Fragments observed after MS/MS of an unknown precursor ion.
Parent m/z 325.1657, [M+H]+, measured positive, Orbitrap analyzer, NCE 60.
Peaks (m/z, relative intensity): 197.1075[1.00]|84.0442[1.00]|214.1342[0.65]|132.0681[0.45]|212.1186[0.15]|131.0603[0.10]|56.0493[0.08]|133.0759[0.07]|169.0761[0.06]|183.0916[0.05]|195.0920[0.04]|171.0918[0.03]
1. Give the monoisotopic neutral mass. 324.1586
2. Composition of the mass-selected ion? C18H21N4O2+
3. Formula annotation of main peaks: 214.1342 C13H16N3+, 212.1186 C13H14N3+, 197.1075 C13H13N2+, 133.0759 C8H9N2+, 132.0681 C8H8N2+, 131.0603 C8H7N2+, 84.0442 C4H6NO+, 56.0493 C3H6N+
4. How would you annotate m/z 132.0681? C8H8N2+
5. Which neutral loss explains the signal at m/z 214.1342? C5H5NO2
6. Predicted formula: C18H20N4O2
7. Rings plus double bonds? 11
8. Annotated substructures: amide, lactam, pyridine, piperidine
9. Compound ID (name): 5-[4-(1,8-naphthyridin-2-yl)piperidine-1-carbonyl]pyrrolidin-2-one
10. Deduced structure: O=C1CCC(C(=O)N2CCC(c3ccc4cccnc4n3)CC2)N1
